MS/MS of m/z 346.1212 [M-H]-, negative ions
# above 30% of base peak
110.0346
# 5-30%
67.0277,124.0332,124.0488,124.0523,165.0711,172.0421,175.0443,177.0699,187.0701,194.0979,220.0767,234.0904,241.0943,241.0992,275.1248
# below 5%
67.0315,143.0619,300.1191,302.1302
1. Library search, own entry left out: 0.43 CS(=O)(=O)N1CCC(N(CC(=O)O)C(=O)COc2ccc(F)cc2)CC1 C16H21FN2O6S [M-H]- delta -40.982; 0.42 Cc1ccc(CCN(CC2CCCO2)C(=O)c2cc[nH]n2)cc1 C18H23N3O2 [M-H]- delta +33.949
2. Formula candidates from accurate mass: C17H18FN3O4 (+1.0 ppm), C14H23Cl2N5O (+1.5 ppm), C15H18ClN7O (+6.7 ppm); 72 CHNOPSFCl formulas within 10 ppm
3. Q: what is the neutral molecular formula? C17H18FN3O4
4. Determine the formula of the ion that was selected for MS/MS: C17H17FN3O4-
5. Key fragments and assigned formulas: 175.0443 C10H6FNO-; 110.0346 C4H4N3O-
6. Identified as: 3-{2-[(3-fluoro-2-methoxyphenyl)methyl]pyrrolidine-1-carbonyl}-1H-pyrazole-5-carboxylic acid
7. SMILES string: COc1c(F)cccc1CC1CCCN1C(=O)c1cc(C(=O)O)[nH]n1
8. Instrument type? Bruker timsTOF Pro 2
9. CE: 40 eV
10. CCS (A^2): 181.2
